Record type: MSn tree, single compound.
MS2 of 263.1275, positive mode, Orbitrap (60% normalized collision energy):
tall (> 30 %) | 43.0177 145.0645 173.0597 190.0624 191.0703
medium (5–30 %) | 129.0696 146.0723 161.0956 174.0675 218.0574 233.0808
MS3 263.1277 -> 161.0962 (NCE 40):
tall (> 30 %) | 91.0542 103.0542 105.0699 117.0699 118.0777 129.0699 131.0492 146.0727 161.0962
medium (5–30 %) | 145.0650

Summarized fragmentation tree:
C15H19O4+ -(C4H6O3)-> C11H13O+
1. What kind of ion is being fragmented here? [M+H]+
2. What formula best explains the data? C15H18O4
3. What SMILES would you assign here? C=C1C(=O)OC2CC(C)C3=CC(=O)C(O)C3(C)CC12
4. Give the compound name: 1-Dehydroperuvinine
